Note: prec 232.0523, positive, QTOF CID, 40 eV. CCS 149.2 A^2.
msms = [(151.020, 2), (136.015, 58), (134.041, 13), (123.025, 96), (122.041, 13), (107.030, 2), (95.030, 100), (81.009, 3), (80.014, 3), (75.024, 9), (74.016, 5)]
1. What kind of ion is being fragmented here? [M+H-CH3OH]+
2. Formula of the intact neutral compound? C12H10FN3O3
3. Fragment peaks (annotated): 136.015 C5H2N3O2+, 123.025 C7H4FO+, 95.030 C6H4F+
4. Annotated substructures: ester, amide, methoxy, benzene ring, pyrazole, aryl fluoride
5. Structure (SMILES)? COC(=O)c1n[nH]cc1NC(=O)c1cccc(F)c1
